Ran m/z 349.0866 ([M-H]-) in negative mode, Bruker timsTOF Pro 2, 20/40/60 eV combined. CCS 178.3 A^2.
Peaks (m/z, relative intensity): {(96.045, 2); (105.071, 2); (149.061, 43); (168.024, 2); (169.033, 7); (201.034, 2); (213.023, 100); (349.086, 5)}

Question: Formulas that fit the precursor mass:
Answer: C15H24FO2PS2 (-0.2 ppm), C16H18N2O5S (+0.7 ppm), C14H20FO7P (+2.3 ppm), C10H18ClF3N4O4 (-8.5 ppm); 111 CHNOPSFCl formulas within 10 ppm
Question: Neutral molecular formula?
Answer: C16H18N2O5S
Question: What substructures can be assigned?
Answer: carboxylic acid; sulfonamide; benzene ring
Question: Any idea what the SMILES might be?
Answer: Cc1cc(C)c(S(=O)(=O)Nc2c(C)noc2C2CC2)cc1C(=O)O
